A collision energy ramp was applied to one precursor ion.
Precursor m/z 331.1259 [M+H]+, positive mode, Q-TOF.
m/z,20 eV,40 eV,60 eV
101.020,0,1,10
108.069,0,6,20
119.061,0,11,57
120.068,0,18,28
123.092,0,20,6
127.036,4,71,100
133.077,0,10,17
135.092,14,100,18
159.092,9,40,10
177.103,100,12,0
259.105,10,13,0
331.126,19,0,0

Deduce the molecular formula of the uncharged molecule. C18H16F2N2O2. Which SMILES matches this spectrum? CN1C(=O)CCN(C(=O)Cc2cccc(F)c2F)c2ccccc21.
